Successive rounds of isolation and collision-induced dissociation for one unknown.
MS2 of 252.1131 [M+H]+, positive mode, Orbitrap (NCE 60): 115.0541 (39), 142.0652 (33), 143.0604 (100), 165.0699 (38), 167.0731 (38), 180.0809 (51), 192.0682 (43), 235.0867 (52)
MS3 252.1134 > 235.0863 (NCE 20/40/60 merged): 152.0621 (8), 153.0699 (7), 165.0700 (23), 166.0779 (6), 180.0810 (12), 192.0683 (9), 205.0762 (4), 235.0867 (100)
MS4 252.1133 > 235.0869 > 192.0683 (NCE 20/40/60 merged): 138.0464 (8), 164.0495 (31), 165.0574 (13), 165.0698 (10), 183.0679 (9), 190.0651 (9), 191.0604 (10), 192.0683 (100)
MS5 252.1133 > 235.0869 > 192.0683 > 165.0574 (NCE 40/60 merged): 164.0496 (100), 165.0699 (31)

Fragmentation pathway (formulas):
C15H14N3O+ -(H3N)-> C15H11N2O+ -(C2H3O)-> C13H8N2+ -(CHN)-> C12H7N+
- What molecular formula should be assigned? C15H13N3O
- Can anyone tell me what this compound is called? 4-(Furan-2-yl)-6-(4-methylphenyl)pyrimidin-2-amine
- Resolved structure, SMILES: Cc1ccc(-c2cc(-c3ccco3)nc(N)n2)cc1
